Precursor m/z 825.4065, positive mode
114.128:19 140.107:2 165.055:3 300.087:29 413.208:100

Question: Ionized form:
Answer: [2M+H]+
Question: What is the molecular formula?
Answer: C23H28N2O5
Question: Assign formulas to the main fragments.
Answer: 413.208 C23H29N2O5+, 300.087 C16H14NO5+, 165.055 C9H9O3+, 114.128 C7H16N+
Question: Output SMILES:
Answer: CCC1CCCN(C(=O)c2cc(NC(=O)c3cc(OC)cc(OC)c3)ccc2O)C1
Question: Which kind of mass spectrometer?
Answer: Bruker timsTOF Pro 2
Question: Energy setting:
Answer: 60 eV
Question: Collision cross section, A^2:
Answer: 295.2
